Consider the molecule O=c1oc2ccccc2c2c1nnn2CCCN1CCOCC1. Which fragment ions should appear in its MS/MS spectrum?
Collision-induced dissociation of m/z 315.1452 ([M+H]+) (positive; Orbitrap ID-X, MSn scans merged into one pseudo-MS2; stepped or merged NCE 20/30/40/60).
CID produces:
128.107 (100) C7H14NO+
228.077 (87) C12H10N3O2+
100.075 (70) C5H10NO+
315.145 (62) C16H19N4O3+
130.040 (22)
56.049 (19) C3H6N+
200.045 (18) C10H6N3O2+
70.065 (11) C4H8N+
120.044 (7)
174.055 (6)
126.091 (6) C7H12NO+
72.081 (5) C4H10N+
